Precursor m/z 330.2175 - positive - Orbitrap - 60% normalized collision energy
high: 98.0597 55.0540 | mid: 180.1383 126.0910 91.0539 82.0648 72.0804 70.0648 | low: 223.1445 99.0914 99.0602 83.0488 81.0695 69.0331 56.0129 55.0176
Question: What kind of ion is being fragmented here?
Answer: [M+H]+
Question: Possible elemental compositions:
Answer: C19H27N3O2 (-0.3 ppm), C16H31ClF3N (+1.6 ppm), C14H30F3N3S (-3.1 ppm), C12H24FN9O (+4.4 ppm); 11 CHNOPSFCl formulas within 5 ppm
Question: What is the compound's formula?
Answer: C19H27N3O2
Question: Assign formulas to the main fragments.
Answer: 126.0910 C7H12NO+; 98.0597 C5H8NO+; 82.0648 C5H8N+; 72.0804 C4H10N+; 55.0540 C4H7+
Question: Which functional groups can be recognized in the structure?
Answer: amide, urea, benzene ring, piperidine, pyrrolidine
Question: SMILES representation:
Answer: O=C(CC1CCN(C(=O)NCc2ccccc2)CC1)N1CCCC1
